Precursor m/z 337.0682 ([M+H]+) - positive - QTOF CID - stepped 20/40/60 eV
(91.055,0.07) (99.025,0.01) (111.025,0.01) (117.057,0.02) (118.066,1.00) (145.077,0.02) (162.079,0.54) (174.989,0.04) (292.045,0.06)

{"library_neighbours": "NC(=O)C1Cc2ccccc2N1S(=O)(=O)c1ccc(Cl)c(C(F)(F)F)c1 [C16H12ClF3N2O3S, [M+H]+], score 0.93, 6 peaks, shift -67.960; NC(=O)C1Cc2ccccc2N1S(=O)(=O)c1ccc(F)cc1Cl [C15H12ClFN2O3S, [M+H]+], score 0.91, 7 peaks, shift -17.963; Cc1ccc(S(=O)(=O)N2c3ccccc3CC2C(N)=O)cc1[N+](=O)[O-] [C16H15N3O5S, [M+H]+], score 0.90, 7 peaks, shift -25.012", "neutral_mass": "336.0602", "candidate_formulas": "C15H16N2O3S2 (+2.1 ppm), C10H17ClF3N2O3P (-2.4 ppm), C8H16F3N4O3PS (-7.0 ppm); 113 CHNOPSFCl formulas within 10 ppm", "formula": "C15H16N2O3S2", "fragments": "162.079 C9H10N2O+; 118.066 C8H8N+; 91.055 C7H7+", "diagnostic_ions": "91.055 = benzyl/tropylium", "rdbe": "9", "groups": "amide; aniline nitrogen; sulfonamide; benzene ring; thiophene", "smiles": "CCc1ccc(S(=O)(=O)N2CC(C(N)=O)c3ccccc32)s1"}
